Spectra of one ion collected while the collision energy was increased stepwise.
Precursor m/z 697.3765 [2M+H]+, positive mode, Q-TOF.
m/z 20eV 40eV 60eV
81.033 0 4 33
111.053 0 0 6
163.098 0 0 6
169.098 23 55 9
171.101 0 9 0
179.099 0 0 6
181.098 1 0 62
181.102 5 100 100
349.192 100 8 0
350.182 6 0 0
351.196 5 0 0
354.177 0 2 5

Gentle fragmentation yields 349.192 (C22H25N2O2+) as the main ion, while stronger fragmentation makes 181.102 (C14H13+) the main ion.
Fragments	349.192 C22H25N2O2+; 181.102 C14H13+; 181.098 C9H13N2O2+; 169.098 C8H13N2O2+; 81.033 C5H5O+
Formula	C22H24N2O2
Smiles	CC(NCC(=O)N(C)Cc1ccco1)c1ccc(-c2ccccc2)cc1
